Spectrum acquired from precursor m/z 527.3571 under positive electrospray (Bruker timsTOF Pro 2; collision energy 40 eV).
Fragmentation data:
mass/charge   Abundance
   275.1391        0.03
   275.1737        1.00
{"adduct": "[2M+Na]+", "neutral_mass": "252.1838", "formula": "C14H24N2O2", "fragments": "275.1737 C14H24N2NaO2+"}
